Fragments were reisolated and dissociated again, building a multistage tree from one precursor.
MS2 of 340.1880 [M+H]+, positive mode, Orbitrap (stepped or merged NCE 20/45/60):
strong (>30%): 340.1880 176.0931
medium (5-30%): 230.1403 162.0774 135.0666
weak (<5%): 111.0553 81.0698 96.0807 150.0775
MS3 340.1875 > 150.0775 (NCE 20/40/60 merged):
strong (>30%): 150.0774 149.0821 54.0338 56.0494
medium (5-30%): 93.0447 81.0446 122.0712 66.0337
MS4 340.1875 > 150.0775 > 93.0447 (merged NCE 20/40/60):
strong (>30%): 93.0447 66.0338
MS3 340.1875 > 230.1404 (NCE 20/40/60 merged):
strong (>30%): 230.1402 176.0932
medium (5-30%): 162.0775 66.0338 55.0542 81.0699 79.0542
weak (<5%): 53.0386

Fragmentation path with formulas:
C17H22N7O+ -(C11H14N2O)-> C6H8N5+ -(CH3N3)-> C5H5N2+
C17H22N7O+ -(C5H6N2O)-> C12H16N5+
What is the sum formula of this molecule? C17H21N7O. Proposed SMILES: C1CCC(COc2ncc(C)cn2)CN1c1ccc2nnc(C)n2n1.
